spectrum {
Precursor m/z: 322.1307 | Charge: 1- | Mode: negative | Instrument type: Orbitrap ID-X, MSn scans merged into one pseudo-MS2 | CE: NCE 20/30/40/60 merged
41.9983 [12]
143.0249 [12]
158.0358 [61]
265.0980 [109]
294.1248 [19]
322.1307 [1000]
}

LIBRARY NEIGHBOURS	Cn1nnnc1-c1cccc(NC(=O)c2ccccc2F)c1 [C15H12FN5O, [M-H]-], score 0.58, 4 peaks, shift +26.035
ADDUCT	[M-H]-
FORMULA	C17H17N5O2
SMILES	COC(C(=O)Nc1cccc(-c2nnnn2C)c1)c1ccccc1
